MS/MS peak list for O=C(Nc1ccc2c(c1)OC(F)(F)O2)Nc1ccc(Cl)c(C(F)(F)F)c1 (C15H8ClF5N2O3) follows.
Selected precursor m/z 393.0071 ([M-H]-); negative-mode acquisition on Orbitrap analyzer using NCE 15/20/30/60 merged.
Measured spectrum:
mz,intensity
78.0345,4
106.0294,7
172.0214,5
193.9986,100
393.0057,16
